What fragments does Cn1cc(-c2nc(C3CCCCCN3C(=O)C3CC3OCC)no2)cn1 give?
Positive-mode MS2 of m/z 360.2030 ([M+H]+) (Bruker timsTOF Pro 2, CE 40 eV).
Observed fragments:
MAJOR (>30%): 98.097
MODERATE (5-30%): 85.029, 109.040, 136.113, 164.108
MINOR (<5%): 85.065, 152.108, 182.119
